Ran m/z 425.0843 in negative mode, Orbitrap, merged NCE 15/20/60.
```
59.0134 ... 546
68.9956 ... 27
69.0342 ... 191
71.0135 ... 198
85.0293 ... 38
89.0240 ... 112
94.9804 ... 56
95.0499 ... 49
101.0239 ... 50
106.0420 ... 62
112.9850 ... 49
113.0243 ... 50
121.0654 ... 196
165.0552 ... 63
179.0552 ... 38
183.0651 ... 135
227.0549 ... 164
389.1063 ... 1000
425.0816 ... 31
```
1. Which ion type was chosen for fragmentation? [M+Cl]-
2. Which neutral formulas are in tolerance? C17H21ClF2N2O4 (-2.3 ppm), C16H22O11 (-3.4 ppm), C12H18N6O9 (+3.5 ppm); 76 CHNOPSFCl formulas within 5 ppm
3. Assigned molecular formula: C16H22O11
4. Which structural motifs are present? carboxylic acid, lactone, alcohol, glycoside
5. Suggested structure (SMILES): CC1OC(=O)CC2C(C(=O)O)=COC(OC3OC(CO)C(O)C(O)C3O)C12
6. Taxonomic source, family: Oleaceae
